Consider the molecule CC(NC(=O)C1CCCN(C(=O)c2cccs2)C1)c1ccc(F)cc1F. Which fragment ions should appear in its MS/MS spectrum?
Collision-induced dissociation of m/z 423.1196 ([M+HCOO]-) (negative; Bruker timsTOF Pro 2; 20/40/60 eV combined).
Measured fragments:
80.051; 95 <C5H6N-> / 126.002; 117 <C5H4NOS-> / 137.041; 148 / 163.044; 131 / 219.060; 188 <C11H11N2OS-> / 273.104; 97 <C15H14FN2O2-> / 357.107; 691 <C19H18FN2O2S-> / 377.114; 1000 <C19H19F2N2O2S->
CCS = 196.0
